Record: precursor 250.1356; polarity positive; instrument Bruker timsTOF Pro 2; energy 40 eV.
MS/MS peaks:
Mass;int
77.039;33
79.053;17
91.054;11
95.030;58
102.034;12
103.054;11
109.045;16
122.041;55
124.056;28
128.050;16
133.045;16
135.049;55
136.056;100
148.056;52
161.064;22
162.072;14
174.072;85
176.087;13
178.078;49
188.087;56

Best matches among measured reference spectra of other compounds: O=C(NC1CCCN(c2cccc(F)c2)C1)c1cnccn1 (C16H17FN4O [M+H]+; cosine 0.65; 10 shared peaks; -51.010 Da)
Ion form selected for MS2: [M+H]+
Possible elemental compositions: C10H17F2N3O2 (-2.2 ppm), C13H16FN3O (+2.3 ppm), C13H19N3S (-6.6 ppm), C8H16F5N3 (+7.6 ppm), C6H13F2N9 (+8.5 ppm); 10 CHNOPSFCl formulas within 10 ppm
Suggest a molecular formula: C13H16FN3O
Index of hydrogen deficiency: 7
Name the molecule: 1-[1-(2-fluorophenyl)-1H-1,2,3-triazol-4-yl]-2-methylbutan-2-ol
Compound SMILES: c1c(CC(C)(O)CC)nnn1-c1ccccc1F
